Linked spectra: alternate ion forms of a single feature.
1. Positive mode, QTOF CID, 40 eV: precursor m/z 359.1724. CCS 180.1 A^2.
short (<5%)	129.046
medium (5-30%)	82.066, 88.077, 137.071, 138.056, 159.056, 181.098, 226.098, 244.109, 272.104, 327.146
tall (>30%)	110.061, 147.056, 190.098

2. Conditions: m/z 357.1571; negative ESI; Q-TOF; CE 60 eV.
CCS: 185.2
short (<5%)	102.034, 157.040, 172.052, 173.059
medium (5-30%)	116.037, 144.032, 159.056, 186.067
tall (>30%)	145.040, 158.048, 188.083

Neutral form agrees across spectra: 358.1651 from 359.1724 as [M+H]+, 358.1644 from 357.1571 as [M-H]-.
Formula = C18H22N4O4
Fragments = from the [M-H]- precursor, 188.083 C10H10N3O-, 186.067 C10H8N3O-, 159.056 C9H7N2O-, 158.048 C9H6N2O-, 145.040 C8H5N2O-
Smiles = COCCN1CC(C(=O)N(C)Cc2nc3ccccc3c(=O)[nH]2)CC1=O
Name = 1-(2-methoxyethyl)-N-methyl-5-oxo-N-[(4-oxo-3,4-dihydroquinazolin-2-yl)methyl]pyrrolidine-3-carboxamide
